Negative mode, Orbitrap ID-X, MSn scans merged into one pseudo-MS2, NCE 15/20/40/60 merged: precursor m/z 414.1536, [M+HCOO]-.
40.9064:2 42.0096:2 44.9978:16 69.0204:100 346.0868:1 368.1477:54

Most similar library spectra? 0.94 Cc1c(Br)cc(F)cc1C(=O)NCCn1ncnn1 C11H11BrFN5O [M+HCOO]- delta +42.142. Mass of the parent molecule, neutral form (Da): 369.1549. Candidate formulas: C17H19N7O3 (+1.2 ppm), C15H21F2N7S (+1.8 ppm), C13H27N3O7S (-4.3 ppm); 37 CHNOPSFCl formulas within 5 ppm. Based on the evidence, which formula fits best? C17H19N7O3. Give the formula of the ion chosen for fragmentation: C18H20N7O5-. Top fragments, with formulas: 368.1477 C17H18N7O3-, 69.0204 CHN4-. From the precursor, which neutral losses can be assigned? CH2O2 (formic acid from the adduct) to 368.1477. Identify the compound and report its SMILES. CC12CCC(=O)N1c1ccccc1C(=O)N2CC(=O)NCCn1ncnn1.
